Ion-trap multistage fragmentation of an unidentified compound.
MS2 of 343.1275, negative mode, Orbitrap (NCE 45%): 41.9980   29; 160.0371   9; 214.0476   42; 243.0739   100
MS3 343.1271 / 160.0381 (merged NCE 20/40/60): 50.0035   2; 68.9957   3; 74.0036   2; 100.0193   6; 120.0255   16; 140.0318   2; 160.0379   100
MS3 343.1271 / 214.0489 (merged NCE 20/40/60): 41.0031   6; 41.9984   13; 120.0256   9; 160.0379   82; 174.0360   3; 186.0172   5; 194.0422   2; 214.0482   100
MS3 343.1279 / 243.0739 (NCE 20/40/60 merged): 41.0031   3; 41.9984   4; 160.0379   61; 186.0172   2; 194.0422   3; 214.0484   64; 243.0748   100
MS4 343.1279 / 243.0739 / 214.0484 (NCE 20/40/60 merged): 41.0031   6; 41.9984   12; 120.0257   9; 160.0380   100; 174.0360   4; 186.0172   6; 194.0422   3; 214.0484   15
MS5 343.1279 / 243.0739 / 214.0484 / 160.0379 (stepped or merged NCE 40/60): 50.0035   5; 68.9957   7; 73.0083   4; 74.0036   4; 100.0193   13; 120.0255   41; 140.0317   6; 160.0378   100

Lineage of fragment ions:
C16H18F3N2O3-, minus C9H13NO3 gives C7H5F3N-
C16H18F3N2O3-, minus C6H11NO2 gives C10H7F3NO-
Q: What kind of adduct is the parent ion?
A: [M-H]-
Q: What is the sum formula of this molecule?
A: C16H19F3N2O3
Q: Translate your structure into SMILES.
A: CC(C)(C)OC(=O)N1CC(C(=O)Nc2cccc(C(F)(F)F)c2)C1
